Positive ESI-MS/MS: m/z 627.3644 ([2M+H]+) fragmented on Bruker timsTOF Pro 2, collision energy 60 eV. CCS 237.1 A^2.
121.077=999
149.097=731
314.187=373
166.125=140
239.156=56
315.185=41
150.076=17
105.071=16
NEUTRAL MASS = 313.1790
FORMULA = C18H23N3O2
FRAGMENTS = 314.187 C18H24N3O2+, 149.097 C10H13O+, 121.077 C7H9N2+
SMILES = Cc1cc(CCNC(=O)C2CCCc3[nH]ncc32)cc(C)c1O
